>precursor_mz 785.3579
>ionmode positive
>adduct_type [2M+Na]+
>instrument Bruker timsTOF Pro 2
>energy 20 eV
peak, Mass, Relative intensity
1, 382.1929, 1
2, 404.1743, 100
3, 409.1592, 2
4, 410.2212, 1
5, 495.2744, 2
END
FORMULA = C22H24FN3O2
FRAGMENTS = 404.1743 C22H24FN3NaO2+
